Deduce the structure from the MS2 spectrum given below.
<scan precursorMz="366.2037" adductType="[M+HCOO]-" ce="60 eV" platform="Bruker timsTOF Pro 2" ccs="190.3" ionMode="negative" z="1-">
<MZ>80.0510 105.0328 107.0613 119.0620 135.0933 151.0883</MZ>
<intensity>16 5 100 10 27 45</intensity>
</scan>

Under [M+HCOO]-, neutral M equals 366.2037 - 44.9982 = 321.2055 Da.
Elemental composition C17H27N3O3 (+0.8 ppm, RDBE 6), picked from 15 formulas within 10 ppm.
Subformula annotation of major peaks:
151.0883 C8H11N2O-, loss of C10H17NO4
135.0933 C8H11N2-, loss of C10H17NO5
119.0620 C7H7N2-, loss of C11H21NO5
107.0613 C6H7N2-, loss of C12H21NO5
80.0510 C5H6N-, loss of C13H22N2O5
Structural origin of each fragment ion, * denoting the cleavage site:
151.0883 *c1c2c(nn1*)C(C)OC(C)C2
The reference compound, CCn1nc2c(c1C(=O)NCCC1CC(O)C1)CC(C)OC2C, has the formula C17H27N3O3.
The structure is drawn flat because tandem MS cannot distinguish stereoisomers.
